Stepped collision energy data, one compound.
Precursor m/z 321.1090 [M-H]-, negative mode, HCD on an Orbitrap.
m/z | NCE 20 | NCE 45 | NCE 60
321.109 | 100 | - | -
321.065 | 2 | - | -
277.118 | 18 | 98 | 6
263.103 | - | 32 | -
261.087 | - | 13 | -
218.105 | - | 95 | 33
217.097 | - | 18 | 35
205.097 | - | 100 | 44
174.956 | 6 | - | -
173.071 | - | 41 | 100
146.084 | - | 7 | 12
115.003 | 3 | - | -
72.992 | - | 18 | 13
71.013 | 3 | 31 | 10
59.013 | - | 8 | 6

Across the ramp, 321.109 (C15H17N2O6-) is the base peak at the low end and 173.071 (C10H9N2O-) at the high end.
Assign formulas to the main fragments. 277.118 C14H17N2O4-, 263.103 C13H15N2O4-, 261.087 C13H13N2O4-, 217.097 C12H13N2O2-, 205.097 C11H13N2O2-, 173.071 C10H9N2O-, 146.084 C9H10N2-, 72.992 C2HO3-
Neutral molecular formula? C15H18N2O6
Enter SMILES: c1cc2c(cc1NC(=O)COCC(=O)O)CCCN2C(=O)OC
